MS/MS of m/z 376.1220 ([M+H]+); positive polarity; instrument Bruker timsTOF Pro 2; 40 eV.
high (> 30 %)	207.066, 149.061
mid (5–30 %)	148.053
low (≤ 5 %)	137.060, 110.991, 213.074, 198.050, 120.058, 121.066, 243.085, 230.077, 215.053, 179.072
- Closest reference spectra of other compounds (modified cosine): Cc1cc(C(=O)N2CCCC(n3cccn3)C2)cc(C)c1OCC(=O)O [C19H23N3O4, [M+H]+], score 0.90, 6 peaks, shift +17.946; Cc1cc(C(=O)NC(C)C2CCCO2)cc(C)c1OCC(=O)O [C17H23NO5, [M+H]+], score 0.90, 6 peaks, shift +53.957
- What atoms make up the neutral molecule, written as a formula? C19H21NO5S
- Annotate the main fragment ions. 207.066 C11H11O4+, 149.061 C9H9O2+, 148.053 C9H8O2+, 137.060 C8H9O2+, 110.991 C5H3OS+
- Determine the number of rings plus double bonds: 10
- In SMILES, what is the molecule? Cc1cc(C(=O)N2CCOC(c3ccsc3)C2)cc(C)c1OCC(=O)O
- Which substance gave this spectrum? 2-{2,6-dimethyl-4-[2-(thiophen-3-yl)morpholine-4-carbonyl]phenoxy}acetic acid
